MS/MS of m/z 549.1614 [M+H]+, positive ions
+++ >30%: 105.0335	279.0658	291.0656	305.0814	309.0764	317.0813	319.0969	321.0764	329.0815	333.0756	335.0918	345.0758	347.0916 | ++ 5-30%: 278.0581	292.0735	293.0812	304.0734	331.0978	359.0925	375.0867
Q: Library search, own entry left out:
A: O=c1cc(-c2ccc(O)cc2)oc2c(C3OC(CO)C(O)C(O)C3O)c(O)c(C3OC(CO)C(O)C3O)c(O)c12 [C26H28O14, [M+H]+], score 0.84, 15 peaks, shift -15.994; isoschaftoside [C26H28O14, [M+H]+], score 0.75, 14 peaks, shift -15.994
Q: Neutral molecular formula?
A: C26H28O13
Q: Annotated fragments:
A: 347.0916 C21H15O5+; 345.0758 C21H13O5+; 335.0918 C20H15O5+; 321.0764 C19H13O5+; 309.0764 C18H13O5+; 305.0814 C19H13O4+; 291.0656 C18H11O4+; 279.0658 C17H11O4+
Q: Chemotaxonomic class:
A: Phenylpropanoids and polyketides > Flavonoids > Flavonoid glycosides
Q: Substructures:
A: phenol, alcohol, benzene ring
Q: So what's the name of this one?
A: Chrysin 6-C-glucoside 8-C-arabinoside
Q: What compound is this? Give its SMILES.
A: O=c1cc(-c2ccccc2)oc2c(C3OCC(O)C(O)C3O)c(O)c(C3OC(CO)C(O)C(O)C3O)c(O)c12
Q: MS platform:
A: Orbitrap ID-X
Q: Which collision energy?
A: NCE 60%
